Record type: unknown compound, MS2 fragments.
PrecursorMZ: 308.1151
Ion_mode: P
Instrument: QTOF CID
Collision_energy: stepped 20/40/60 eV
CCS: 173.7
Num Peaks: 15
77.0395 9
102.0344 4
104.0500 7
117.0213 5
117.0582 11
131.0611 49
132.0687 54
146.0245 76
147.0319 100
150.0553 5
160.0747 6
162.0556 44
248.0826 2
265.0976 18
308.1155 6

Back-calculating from [M+H]+, 308.1151 - 1.0073 yields a neutral mass of 307.1078 Da.
Within 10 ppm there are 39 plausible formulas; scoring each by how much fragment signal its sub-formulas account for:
C13H14FN5O3 -0.8 ppm, 99%
C14H18N3O3P -2.5 ppm, 98%
C16H13N5O2 +2.9 ppm, 100%
C15H18ClN3O2 -3.0 ppm, 98%
Fragments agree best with C16H13N5O2, which has 13 rings plus double bonds and a +2.9 ppm error.
Top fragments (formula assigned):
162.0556 C9H8NO2+, loss of C7H6N4
150.0553 C8H8NO2+, loss of C8H6N4
146.0245 C8H4NO2+, loss of C8H10N4
117.0582 C8H7N+, loss of C8H7N4O2
104.0500 C7H6N+, loss of C9H8N4O2
102.0344 C7H4N+, loss of C9H10N4O2
77.0395 C6H5+, loss of C10H9N5O2; phenyl
Substructures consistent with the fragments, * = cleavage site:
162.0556 *COc1ccc(C#N)cc1OC
150.0553 *Oc1ccc(C#N)cc1OC
146.0245 *Oc1ccc(C#N)cc1OC
104.0500 *c1ccc(C#N)cc1*
Formula C16H13N5O2 - structure COc1cc(C#N)ccc1OCc1nnnn1-c1ccccc1.
